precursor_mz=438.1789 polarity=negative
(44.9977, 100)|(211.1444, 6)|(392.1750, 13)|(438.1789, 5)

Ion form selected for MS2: [M+HCOO]-. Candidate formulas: C16H26F3N5OS (-0.8 ppm), C13H25ClFN9O2 (+0.8 ppm), C20H28ClN3O3 (-3.1 ppm), C13H27F4N5O2S (-3.7 ppm), C11H29F2N7O2S2 (+3.8 ppm); 44 CHNOPSFCl formulas within 5 ppm. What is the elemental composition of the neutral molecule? C20H28ClN3O3. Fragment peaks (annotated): 392.1750 C20H27ClN3O3-, 211.1444 C11H19N2O2-. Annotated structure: CC(=O)N1CCN(C(=O)NCCc2ccc(Cl)cc2)CCC12CCOCC2. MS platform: Orbitrap ID-X. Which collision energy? 15% (normalized).
